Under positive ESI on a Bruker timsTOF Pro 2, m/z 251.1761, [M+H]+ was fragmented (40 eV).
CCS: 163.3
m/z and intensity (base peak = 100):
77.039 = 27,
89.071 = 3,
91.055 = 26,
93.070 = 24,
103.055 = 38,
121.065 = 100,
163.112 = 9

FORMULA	C14H22N2O2
SMILES	CCNC(=O)NC(C)c1cccc(OC(C)C)c1
